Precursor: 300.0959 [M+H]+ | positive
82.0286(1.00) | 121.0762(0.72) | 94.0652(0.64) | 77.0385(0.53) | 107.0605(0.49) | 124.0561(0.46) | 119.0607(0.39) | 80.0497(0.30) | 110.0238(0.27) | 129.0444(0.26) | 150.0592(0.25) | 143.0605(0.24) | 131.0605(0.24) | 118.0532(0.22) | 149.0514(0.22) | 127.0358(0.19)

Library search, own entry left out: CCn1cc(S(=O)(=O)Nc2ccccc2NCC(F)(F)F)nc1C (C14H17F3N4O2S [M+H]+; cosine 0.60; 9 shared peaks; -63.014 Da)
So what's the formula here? C13H12F3N3O2
Fragment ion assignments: 121.0762 C7H9N2+; 107.0605 C6H7N2+; 94.0652 C6H8N+; 82.0286 C4H4NO+; 77.0385 C6H5+
Assign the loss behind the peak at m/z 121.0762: C6H4F3NO2
Key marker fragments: 77.0385 = phenyl
What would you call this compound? 3-methyl-N-{2-[(2,2,2-trifluoroethyl)amino]phenyl}-1,2-oxazole-5-carboxamide
Connectivity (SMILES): FC(F)(F)CNc1ccccc1NC(=O)c1cc(C)no1
Instrument: Bruker timsTOF Pro 2
Collision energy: 60 eV
CCS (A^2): 162.0
